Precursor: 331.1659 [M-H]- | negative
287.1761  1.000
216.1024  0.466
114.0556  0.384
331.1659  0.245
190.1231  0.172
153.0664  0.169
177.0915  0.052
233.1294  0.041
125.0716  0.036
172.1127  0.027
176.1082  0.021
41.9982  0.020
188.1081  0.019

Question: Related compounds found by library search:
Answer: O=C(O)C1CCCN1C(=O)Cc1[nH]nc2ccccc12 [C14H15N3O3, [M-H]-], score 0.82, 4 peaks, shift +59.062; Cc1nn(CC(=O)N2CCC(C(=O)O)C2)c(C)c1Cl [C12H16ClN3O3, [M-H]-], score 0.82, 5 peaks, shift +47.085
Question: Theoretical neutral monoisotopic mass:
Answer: 332.1736
Question: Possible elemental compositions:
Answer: C16H26F2N2OS (-0.6 ppm), C18H24N2O4 (-1.3 ppm), C18H27ClF2O (+4.0 ppm), C9H23F3N8S (+4.0 ppm), C13H27F3N2O2S (-4.1 ppm); 20 CHNOPSFCl formulas within 5 ppm
Question: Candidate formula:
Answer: C18H24N2O4
Question: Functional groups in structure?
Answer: carboxylic acid; amide; benzene ring
Question: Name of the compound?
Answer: 2-{2-[(4-tert-butylphenyl)formamido]acetamido}-2-cyclopropylacetic acid
Question: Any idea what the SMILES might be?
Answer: CC(C)(C)c1ccc(C(=O)NCC(=O)NC(C(=O)O)C2CC2)cc1
Question: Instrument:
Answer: Orbitrap ID-X
Question: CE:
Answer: NCE 30%
